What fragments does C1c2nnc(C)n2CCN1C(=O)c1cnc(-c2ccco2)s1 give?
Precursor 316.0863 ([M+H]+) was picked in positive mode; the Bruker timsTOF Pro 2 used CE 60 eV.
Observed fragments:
150.001 100
122.007 13
122.991 8
106.030 6
94.996 5
177.997 5
CCS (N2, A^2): 175.9
